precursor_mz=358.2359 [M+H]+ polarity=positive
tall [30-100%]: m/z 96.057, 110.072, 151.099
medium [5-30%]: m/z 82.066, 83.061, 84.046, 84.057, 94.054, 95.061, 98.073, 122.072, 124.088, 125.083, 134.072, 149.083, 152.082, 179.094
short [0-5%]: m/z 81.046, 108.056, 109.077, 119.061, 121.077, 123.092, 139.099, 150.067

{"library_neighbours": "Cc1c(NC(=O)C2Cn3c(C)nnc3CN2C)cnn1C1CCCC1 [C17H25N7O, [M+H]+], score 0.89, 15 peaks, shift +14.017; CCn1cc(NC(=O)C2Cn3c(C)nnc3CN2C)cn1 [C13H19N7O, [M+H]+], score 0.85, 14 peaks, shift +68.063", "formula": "C18H27N7O", "precursor_ion": "C18H28N7O+", "fragments": "152.082 C7H10N3O+; 151.099 C7H11N4+; 134.072 C7H8N3+; 122.072 C6H8N3+; 110.072 C5H8N3+; 98.073 C4H8N3+; 96.057 C4H6N3+; 84.057 C3H6N3+", "smiles": "n1nc(C)n2c1CN(C)C(C(=O)Nc1cn(C)nc1C1CCCCC1)C2", "instrument": "Bruker timsTOF Pro 2", "collision_energy": "60 eV"}
